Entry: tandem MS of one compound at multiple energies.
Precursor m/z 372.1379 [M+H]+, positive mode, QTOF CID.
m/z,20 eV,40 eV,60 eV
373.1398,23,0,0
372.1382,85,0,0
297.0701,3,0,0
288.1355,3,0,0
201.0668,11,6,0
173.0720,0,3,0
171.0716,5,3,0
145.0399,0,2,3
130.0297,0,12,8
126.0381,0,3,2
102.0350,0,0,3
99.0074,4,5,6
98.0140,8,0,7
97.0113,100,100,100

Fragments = 201.0668 C11H9N2O2+, 130.0297 C8H4NO+, 97.0113 C5H5S+
Formula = C19H21N3O3S
Smiles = C(=O)(c1nn(CC)c(=O)c2ccccc12)N(CCOC)Cc1cccs1
